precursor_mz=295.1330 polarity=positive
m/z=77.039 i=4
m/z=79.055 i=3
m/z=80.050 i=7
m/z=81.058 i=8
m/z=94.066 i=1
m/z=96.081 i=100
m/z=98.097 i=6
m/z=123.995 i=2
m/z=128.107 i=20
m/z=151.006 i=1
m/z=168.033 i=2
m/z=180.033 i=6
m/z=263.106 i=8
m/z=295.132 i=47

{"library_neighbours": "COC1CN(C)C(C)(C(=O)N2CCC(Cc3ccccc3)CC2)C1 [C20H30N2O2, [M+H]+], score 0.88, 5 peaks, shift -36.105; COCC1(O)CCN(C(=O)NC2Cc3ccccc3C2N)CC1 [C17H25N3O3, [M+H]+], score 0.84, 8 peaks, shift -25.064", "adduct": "[M+H]+", "neutral_mass": "294.1247", "formula": "C14H19ClN4O", "fragments": "128.107 C7H14NO+; 96.081 C6H10N+; 81.058 C5H7N+", "smiles": "COCC1(CNc2nc(C)c(C#N)cc2Cl)CCCN1", "instrument": "Bruker timsTOF Pro 2", "collision_energy": "stepped 20/40/60 eV"}
